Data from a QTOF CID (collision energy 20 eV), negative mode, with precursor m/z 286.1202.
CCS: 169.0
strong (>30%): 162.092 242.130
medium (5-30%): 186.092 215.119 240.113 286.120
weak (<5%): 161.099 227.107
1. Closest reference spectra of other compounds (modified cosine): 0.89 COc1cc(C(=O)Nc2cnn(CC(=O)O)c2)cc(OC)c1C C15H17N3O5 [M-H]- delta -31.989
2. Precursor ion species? [M-H]-
3. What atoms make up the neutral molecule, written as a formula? C15H17N3O3
4. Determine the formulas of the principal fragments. 242.130 C14H16N3O-, 240.113 C14H14N3O-, 162.092 C10H12NO-
5. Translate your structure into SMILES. CC(C)c1cccc(C(=O)Nc2cnn(CC(=O)O)c2)c1
